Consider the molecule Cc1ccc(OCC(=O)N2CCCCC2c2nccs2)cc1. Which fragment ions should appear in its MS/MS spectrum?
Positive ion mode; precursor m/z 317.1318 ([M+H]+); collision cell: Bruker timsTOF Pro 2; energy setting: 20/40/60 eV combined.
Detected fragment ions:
strong (>30%): 91.0546 [C7H7+] 121.0652 [C8H9O+] 317.1324 [C17H21N2O2S+]
medium (5-30%): 77.0390 [C6H5+] 84.0814 [C5H10N+] 86.0065 [C3H4NS+] 93.0704 [C7H9+] 138.0376 [C7H8NS+] 152.0532 [C8H10NS+] 190.1232 [C12H16NO+] 204.1389 [C13H18NO+] 206.0635 209.0749 [C10H13N2OS+] 218.1181 [C13H16NO2+] 220.0793 232.1335 [C14H18NO2+]
CCS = 169.4
